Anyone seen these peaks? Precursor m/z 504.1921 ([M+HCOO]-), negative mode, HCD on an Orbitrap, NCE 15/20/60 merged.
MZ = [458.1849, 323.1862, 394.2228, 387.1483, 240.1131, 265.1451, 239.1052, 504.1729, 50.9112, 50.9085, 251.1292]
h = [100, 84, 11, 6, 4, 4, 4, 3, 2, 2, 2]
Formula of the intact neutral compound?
C22H29N5O4S
Annotate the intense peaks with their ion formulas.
458.1849 C22H28N5O4S-, 387.1483 C19H23N4O3S-
Annotated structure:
CCNC(=O)Nc1ccc(-c2nc(N3CCOCC3C)c3c(n2)C(C)(C)S(=O)(=O)C3)cc1
